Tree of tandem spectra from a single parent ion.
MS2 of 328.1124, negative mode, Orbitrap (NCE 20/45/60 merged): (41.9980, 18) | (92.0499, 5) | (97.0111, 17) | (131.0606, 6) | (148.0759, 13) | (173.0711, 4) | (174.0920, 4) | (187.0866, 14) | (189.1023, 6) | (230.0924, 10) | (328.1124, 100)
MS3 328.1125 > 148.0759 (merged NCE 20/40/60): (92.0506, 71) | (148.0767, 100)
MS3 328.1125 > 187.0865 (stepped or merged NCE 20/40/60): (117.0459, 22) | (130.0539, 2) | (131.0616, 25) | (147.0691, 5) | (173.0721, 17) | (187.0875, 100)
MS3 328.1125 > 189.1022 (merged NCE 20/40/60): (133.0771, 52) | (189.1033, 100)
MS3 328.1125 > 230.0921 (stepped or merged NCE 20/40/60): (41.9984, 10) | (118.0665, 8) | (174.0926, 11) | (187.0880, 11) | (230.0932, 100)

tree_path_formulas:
C17H18N3O2S- -(C8H8N2OS)-> C9H10NO-
C17H18N3O2S- -(C6H7NOS)-> C11H11N2O-
C17H18N3O2S- -(C6H5NOS)-> C11H13N2O-
C17H18N3O2S- -(C5H6S)-> C12H12N3O2-
adduct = [M-H]-
formula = C17H19N3O2S
smiles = CCC(=O)Nc1ccc(C(C)=NNC(=O)c2ccc(C)s2)cc1
